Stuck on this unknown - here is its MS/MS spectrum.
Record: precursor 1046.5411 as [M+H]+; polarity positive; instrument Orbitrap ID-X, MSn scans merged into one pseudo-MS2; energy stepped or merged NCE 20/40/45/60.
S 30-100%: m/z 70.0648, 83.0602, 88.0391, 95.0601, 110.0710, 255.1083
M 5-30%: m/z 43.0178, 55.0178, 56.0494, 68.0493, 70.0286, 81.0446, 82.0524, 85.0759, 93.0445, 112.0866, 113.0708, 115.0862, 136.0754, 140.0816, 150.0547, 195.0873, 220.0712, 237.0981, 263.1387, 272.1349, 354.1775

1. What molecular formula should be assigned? C50H71N13O12
2. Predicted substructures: carboxylic acid, amide, phenol, primary amine, guanidine, benzene ring, pyrrolidine
3. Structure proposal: CCC(C)C(NC(=O)C(Cc1ccc(O)cc1)NC(=O)C(NC(=O)C(CCCN=C(N)N)NC(=O)C(N)CC(=O)O)C(C)C)C(=O)NC(Cc1cnc[nH]1)C(=O)N1CCCC1C(=O)NC(Cc1ccccc1)C(=O)O
4. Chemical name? Angiotensin ii
